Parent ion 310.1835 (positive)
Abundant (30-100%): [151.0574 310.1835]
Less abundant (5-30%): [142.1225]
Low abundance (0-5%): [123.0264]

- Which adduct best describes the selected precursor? [M+H]+
- Neutral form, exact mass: 309.1763
- Formulas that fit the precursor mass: C17H27NO2S (-0.1 ppm), C10H27N7S2 (-2.3 ppm), C12H28ClN5S (+2.7 ppm), C14H25F2NO4 (+3.4 ppm), C12H22F3N5O (-4.6 ppm); 9 CHNOPSFCl formulas within 5 ppm
- Formula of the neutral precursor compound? C17H27NO2S
- Assign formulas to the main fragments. 151.0574 C9H11S+; 142.1225 C8H16NO+
- What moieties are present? tertiary amine; thioether; benzene ring; morpholine
- What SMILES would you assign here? Cc1ccc(SCCOCCN2CC(C)OC(C)C2)cc1
- Which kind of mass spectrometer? Orbitrap ID-X
- Energy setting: 15% (normalized)
